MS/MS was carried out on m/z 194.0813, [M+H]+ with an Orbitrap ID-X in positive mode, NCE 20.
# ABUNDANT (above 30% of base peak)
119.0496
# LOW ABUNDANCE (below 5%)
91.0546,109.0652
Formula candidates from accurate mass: C10H11NO3 (+0.7 ppm), C8H13F2NS (+1.8 ppm)
Elemental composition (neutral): C10H11NO3
Q: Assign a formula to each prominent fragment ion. 119.0496 C8H7O+
Which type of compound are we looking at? Benzoic acids and derivatives
Name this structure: 2-Methylhippuric acid
Tentative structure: Cc1ccccc1C(=O)NCC(=O)O
